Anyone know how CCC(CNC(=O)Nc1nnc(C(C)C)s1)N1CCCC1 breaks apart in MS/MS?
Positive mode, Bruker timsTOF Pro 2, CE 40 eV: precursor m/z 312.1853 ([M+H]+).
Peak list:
72.0822 5
84.0819 3
126.1285 9
127.0875 17
144.0602 3
169.1342 100
170.0390 5
